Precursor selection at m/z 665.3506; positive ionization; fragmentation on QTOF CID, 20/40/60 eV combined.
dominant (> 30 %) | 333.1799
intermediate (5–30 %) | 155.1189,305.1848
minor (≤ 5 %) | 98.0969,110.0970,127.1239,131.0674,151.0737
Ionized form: [2M+H]+
What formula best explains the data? C16H23F3N2O2
Identify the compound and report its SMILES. O=C1CN(C(=O)C2CCCC(C(F)(F)F)C2)C2CCCCC2N1
